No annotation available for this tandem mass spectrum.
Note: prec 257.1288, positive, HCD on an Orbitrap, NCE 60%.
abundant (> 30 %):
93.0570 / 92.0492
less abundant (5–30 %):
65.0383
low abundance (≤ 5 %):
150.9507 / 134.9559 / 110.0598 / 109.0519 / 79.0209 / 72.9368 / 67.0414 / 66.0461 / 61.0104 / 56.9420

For [M+H]+ the neutral molecule weighs 257.1288 - 1.0073 = 256.1215.
Mass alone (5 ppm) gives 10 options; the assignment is C15H16N2O2, error +1.4 ppm, RDBE 9.
Consistent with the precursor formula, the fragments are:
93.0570 C6H7N+, loss of C9H10NO2
92.0492 C6H6N+, loss of C9H11NO2
65.0383 C5H5+, loss of C10H12N2O2
Correct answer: c1ccncc1COc1cccc(NC(=O)CC)c1 with formula C15H16N2O2
